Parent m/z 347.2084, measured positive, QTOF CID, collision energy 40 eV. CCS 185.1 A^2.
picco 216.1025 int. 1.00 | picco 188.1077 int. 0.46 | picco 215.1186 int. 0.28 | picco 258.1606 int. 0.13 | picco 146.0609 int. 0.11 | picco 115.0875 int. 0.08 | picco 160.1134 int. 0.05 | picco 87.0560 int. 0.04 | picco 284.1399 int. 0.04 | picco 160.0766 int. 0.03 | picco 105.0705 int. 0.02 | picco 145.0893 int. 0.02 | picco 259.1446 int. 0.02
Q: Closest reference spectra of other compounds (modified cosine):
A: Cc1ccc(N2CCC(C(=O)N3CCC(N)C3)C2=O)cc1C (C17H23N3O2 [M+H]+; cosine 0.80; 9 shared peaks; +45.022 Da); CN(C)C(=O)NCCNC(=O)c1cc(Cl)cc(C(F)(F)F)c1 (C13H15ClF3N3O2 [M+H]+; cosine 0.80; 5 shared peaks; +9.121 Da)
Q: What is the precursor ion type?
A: [M+H]+
Q: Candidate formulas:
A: C18H26N4O3 (+1.8 ppm), C13H27ClN8O (+4.3 ppm), C12H28F2N4O5 (-4.8 ppm), C12H27N8O2P (+4.8 ppm), C16H23FN8 (-5.3 ppm); 28 CHNOPSFCl formulas within 10 ppm
Q: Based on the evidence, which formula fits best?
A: C18H26N4O3
Q: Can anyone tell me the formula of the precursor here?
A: C18H27N4O3+
Q: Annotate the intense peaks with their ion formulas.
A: 258.1606 C15H20N3O+; 216.1025 C13H14NO2+; 215.1186 C13H15N2O+; 188.1077 C12H14NO+; 160.1134 C11H14N+; 146.0609 C9H8NO+; 115.0875 C5H11N2O+; 87.0560 C3H7N2O+
Q: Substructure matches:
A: amide; lactam; urea; benzene ring
Q: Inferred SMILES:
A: Cc1cc(C)cc(N2CCC(C(=O)NCCNC(=O)N(C)C)C2=O)c1
